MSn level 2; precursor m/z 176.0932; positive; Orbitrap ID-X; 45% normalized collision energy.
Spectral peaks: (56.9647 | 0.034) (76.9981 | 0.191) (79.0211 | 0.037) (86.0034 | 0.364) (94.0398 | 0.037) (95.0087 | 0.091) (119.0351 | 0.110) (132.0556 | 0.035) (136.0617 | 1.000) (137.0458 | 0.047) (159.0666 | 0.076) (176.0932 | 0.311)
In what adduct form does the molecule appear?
[M+H]+
Give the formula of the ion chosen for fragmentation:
C8H10N5+
Determine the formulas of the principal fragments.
159.0666 C8H7N4+, 136.0617 C5H6N5+, 119.0351 C5H3N4+
What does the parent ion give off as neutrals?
H3N (ammonia) to 159.0666
Which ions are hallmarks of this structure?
136.0617 = protonated adenine
Elemental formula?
C8H9N5
From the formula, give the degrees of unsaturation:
7
Q: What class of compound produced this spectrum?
Imidazopyrimidines / Purines and purine derivatives
Any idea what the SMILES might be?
c12ncnc(N)c1ncn2C=CC
Title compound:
(Z)-9-Propenyladenine
